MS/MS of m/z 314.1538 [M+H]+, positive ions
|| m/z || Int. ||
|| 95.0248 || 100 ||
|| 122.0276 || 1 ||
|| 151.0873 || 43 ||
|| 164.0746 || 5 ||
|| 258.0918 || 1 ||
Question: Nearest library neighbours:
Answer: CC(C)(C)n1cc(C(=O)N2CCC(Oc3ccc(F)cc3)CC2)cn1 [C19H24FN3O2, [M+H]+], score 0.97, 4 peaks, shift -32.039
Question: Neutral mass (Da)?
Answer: 313.1460
Question: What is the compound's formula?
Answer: C14H23N3O3S
Question: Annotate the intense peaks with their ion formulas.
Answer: 164.0746 C6H14NO2S+, 151.0873 C8H11N2O+, 95.0248 C4H3N2O+
Question: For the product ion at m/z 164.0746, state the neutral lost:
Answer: C8H10N2O
Question: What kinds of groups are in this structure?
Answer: amide; sulfone; pyrazole
Question: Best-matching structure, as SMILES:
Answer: CC(C)Cn1cc(C(=O)N2CCC(C)S(=O)(=O)CC2)cn1
Question: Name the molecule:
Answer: 7-methyl-4-[1-(2-methylpropyl)-1H-pyrazole-4-carbonyl]-1lambda6,4-thiazepane-1,1-dione
Question: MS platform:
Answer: Bruker timsTOF Pro 2
Question: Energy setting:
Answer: 40 eV
Question: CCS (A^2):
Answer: 174.8
